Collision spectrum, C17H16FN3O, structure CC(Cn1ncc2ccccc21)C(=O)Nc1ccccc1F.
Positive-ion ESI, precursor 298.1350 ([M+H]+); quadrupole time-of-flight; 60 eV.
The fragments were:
peak_mz	rel_int	annotation
131.0608	100	C8H7N2+
77.0393	80
104.0505	51
103.0547	50
122.0405	16	C7H5FN+
110.0405	8	C6H5FN+
152.0874	7	C9H11FN+
